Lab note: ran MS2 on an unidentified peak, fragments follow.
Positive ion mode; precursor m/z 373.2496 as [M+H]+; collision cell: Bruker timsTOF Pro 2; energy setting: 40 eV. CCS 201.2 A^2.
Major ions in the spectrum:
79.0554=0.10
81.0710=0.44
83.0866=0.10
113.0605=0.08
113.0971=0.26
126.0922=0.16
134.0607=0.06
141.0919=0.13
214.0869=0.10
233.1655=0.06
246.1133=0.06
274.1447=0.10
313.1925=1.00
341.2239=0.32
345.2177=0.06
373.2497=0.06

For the [M+H]+ case the neutral comes to 373.2496 - 1.0073 = 372.2423 Da.
Against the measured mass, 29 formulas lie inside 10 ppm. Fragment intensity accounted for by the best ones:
C15H32N8OS +0.9 ppm, 97%
C22H32N2O3 +2.8 ppm, 100%
C16H33N6O2P +5.5 ppm, 97%
C15H29FN8O2 +6.9 ppm, 97%
The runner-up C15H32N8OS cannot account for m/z 113.0605, which C22H32N2O3 explains as C6H9O2+.
Since C22H32N2O3 explains more fragment intensity than any rival, it was chosen (+2.8 ppm, RDBE 8).
How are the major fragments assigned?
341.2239 C21H29N2O2+, loss of methanol (CH4O)
313.1925 C19H25N2O2+, loss of C3H8O
274.1447 C16H20NO3+, loss of C6H13N
141.0919 C8H13O2+, loss of C14H20N2O
126.0922 C7H12NO+, loss of C15H21NO2
113.0971 C7H13O+, loss of C15H20N2O2
83.0866 C6H11+, loss of C16H22N2O3
81.0710 C6H9+, loss of C16H24N2O3
79.0554 C6H7+, loss of C16H26N2O3
Annotated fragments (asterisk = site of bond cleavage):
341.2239 *CCC1(C(=O)Nc2ccc(C(=O)N3CCC(C)CC3)cc2C)CCC1
313.1925 *C1(C(=O)Nc2ccc(C(=O)N3CCC(C)CC3)cc2C)CCC1
274.1447 *C(=O)c1ccc(NC(=O)C2(CCOC)CCC2)c(C)c1
141.0919 *C(=O)C1(CCOC)CCC1
The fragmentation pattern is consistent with COCCC1(C(=O)Nc2ccc(C(=O)N3CCC(C)CC3)cc2C)CCC1, formula C22H32N2O3.
